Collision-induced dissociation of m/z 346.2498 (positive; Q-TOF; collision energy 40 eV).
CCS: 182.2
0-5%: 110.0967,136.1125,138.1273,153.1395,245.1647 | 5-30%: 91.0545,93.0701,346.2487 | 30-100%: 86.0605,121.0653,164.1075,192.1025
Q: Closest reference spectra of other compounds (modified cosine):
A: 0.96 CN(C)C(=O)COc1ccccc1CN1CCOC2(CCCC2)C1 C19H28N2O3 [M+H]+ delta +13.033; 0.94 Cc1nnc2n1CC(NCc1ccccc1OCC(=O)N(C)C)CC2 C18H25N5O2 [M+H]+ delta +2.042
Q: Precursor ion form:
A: [M+H]+
Q: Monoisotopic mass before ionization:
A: 345.2416
Q: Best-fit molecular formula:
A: C20H31N3O2
Q: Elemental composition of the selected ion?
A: C20H32N3O2+
Q: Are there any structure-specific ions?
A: 91.0545 = benzyl/tropylium
Q: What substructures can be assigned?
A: amide, secondary amine, tertiary amine, benzene ring, piperidine, pyrrolidine
Q: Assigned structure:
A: CC1CC2(CCNCC2)CN1Cc1ccccc1OCC(=O)N(C)C
